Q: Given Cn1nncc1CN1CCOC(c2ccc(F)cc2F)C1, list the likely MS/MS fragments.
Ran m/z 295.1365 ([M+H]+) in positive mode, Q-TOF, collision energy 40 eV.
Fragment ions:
strong (>30%): 127.0356 [C7H5F2+] 141.0514 [C8H7F2+] 182.0778 [C10H10F2N+] 212.0882 [C11H12F2NO+]
medium (5-30%): 84.0561 [C3H6N3+] 101.0388 [C8H5+] 121.0450 [C8H6F+] 153.0456 154.0466 [C8H6F2N+] 165.0510 [C10H7F2+]
weak (<5%): 162.0720 180.0621 [C10H8F2N+]
Ion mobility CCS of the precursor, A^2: 169.1
